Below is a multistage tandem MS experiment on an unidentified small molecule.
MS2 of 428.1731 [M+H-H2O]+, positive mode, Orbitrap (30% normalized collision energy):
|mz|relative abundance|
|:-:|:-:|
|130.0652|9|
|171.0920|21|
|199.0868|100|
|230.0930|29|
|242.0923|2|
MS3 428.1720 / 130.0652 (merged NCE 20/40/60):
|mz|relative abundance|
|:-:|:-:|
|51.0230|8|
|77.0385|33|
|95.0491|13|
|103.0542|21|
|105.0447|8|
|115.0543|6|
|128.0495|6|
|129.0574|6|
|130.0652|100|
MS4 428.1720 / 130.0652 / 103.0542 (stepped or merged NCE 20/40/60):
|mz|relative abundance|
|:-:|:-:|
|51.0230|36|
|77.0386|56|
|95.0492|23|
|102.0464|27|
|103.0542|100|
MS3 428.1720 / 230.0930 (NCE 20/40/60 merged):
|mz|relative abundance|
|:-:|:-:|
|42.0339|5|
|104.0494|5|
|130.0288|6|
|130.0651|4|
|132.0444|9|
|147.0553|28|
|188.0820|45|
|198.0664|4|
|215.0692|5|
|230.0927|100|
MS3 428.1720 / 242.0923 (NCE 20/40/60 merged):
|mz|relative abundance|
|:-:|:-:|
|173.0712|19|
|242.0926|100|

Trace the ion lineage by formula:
C24H22N5O3+, minus C15H14N4O3 gives C9H8N+, minus CHN gives C8H7+
C24H22N5O3+, minus C12H10N2O gives C12H12N3O2+
C24H22N5O3+, minus C11H10N2O gives C13H12N3O2+
1. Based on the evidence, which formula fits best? C24H23N5O4
2. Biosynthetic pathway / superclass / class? Alkaloids / Anthranilic acid alkaloids / Quinazoline alkaloids
3. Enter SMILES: CC1NC2N(C1=O)c1ccccc1C2(O)CC1C(=O)NC(C)c2nc3ccccc3c(=O)n21
4. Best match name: Fumiquinazoline a
5. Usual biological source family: Trichocomaceae
